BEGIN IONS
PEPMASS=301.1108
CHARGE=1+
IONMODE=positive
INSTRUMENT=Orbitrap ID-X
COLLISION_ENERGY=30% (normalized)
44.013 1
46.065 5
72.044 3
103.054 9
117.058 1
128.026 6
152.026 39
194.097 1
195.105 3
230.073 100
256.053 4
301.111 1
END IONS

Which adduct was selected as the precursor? [M+H]+. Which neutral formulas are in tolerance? C14H20O5S (+1.3 ppm), C17H17ClN2O (+1.9 ppm), C9H15F3N4O4 (-3.4 ppm), C9H21ClN4O3S (+4.1 ppm); 21 CHNOPSFCl formulas within 5 ppm. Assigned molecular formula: C17H17ClN2O. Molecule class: Organoheterocyclic compounds / Benzoxazines. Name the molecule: 6-chloro-N-ethyl-4-methyl-4-phenyl-3,1-benzoxazin-2-amine. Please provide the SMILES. CCN=C1Nc2ccc(Cl)cc2C(C)(c2ccccc2)O1.
